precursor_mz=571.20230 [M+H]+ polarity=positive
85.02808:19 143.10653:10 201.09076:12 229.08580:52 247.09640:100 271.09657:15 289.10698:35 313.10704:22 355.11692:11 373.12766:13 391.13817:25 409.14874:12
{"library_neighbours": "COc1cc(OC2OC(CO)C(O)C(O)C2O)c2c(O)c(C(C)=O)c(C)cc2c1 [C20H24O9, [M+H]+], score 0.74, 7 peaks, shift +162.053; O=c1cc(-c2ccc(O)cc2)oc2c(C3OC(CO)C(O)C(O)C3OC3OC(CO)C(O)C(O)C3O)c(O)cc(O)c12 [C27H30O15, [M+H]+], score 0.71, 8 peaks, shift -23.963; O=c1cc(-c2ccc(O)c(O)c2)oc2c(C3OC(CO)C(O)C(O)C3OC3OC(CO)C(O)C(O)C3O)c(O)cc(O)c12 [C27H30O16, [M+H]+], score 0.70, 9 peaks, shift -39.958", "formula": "C26H34O14", "fragments": "391.13817 C20H23O8+, 373.12766 C20H21O7+, 313.10704 C18H17O5+, 289.10698 C16H17O5+, 271.09657 C16H15O4+, 247.09640 C14H15O4+, 229.08580 C14H13O3+, 85.02808 C4H5O2+", "class": "Organooxygen compounds", "np_class": "Polyketides > Naphthalenes > Naphthalenes and derivatives", "smiles": "CC(=O)c1c(C)cc2cc(OC)cc(OC3OC(COC4OC(CO)C(O)C(O)C4O)C(O)C(O)C3O)c2c1O", "name": "Torachrysone gentiobioside", "reported_from": "Senna tora", "instrument": "Orbitrap ID-X", "collision_energy": "merged NCE 15/20/60"}
